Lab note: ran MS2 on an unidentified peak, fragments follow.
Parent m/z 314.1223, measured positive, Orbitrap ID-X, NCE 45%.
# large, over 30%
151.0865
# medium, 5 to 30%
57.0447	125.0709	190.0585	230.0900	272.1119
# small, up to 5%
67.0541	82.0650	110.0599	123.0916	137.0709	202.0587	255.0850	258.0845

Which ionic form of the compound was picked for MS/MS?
[M+H]+
Assigned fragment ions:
230.0900 C10H11F3N3+, 190.0585 C7H7F3N3+, 151.0865 C8H11N2O+, 125.0709 C6H9N2O+, 57.0447 C2H5N2+
Looking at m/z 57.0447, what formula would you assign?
C2H5N2+
Interpret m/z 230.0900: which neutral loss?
C3H4N2O
Assigned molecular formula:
C13H14F3N5O
Calc. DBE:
8
SMILES:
N1(c2nccc(C(F)(F)F)n2)CCCC(c2nnc(C)o2)C1
